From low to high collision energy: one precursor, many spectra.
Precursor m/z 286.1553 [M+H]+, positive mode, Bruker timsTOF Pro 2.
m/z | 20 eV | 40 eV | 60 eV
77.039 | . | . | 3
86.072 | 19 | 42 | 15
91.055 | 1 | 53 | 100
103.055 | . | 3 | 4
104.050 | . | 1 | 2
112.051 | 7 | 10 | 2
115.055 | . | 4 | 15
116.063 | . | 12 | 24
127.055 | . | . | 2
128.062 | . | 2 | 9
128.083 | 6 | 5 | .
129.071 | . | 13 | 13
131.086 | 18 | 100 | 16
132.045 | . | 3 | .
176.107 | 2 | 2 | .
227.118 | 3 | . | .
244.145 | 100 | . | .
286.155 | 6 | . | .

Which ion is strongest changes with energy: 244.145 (C14H18N3O+) at the low end, 91.055 (C7H7+) at the high end.
{"fragments": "244.145 C14H18N3O+; 131.086 C10H11+; 129.071 C10H9+; 116.063 C9H8+; 115.055 C9H7+; 112.051 C4H6N3O+; 91.055 C7H7+; 86.072 C3H8N3+", "formula": "C16H19N3O2", "smiles": "CC(=O)NCCc1noc(C(c2ccccc2)C2CC2)n1"}
